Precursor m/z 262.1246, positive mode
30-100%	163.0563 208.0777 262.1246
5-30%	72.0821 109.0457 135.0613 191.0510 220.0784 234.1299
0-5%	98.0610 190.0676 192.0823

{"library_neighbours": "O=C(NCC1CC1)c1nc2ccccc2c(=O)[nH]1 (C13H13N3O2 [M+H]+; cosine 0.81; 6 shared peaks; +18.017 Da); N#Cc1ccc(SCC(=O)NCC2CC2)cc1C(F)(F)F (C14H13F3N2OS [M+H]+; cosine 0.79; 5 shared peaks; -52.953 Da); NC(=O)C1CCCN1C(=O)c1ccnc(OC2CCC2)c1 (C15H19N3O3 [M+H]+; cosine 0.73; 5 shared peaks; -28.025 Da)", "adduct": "[M+H]+", "candidate_formulas": "C7H18ClF2N5O (+2.0 ppm), C15H16FNO2 (+3.1 ppm), C15H19NOS (-5.4 ppm), C10H17ClFN5 (+6.4 ppm); 14 CHNOPSFCl formulas within 10 ppm", "formula": "C15H16FNO2", "groups": "imide; benzene ring; aryl fluoride", "smiles": "C=C(C)CN1C(=O)CC(Cc2ccc(F)cc2)C1=O", "name": "3-[(4-fluorophenyl)methyl]-1-(2-methylprop-2-en-1-yl)pyrrolidine-2,5-dione", "instrument": "Bruker timsTOF Pro 2", "collision_energy": "20 eV", "ccs": "153.9"}
